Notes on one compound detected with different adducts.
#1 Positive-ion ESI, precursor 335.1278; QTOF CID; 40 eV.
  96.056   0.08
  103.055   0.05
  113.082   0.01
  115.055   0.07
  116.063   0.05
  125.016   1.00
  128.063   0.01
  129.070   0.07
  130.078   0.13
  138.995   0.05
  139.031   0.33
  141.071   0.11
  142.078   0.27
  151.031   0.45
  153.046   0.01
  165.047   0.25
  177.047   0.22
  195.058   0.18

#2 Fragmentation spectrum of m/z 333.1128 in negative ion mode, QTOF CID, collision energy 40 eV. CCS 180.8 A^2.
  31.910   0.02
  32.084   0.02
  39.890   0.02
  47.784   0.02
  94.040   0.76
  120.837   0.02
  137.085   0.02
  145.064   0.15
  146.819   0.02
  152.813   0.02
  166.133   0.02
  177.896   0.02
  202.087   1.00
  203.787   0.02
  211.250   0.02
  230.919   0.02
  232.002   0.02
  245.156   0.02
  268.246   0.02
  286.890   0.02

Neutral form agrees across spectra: 334.1205 from 335.1278 as [M+H]+, 334.1201 from 333.1128 as [M-H]-.
{"formula": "C16H19ClN4O2", "fragments": "from the [M+H]+ precursor, 165.047 C10H10Cl+, 151.031 C9H8Cl+, 142.078 C11H10+, 139.031 C8H8Cl+, 125.016 C7H6Cl+", "smiles": "c1nc(C(C)NC(=O)C2(c3ccccc3Cl)CCOCC2)n[nH]1", "name": "4-(2-chlorophenyl)-N-[1-(1H-1,2,4-triazol-3-yl)ethyl]oxane-4-carboxamide"}
